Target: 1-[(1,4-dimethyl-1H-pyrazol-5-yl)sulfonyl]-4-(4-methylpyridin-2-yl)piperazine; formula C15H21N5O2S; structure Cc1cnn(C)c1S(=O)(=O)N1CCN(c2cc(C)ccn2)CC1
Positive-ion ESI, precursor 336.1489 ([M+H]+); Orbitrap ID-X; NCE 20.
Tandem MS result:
109.076=0.16
176.118=0.08
240.080=0.06
336.149=1.00
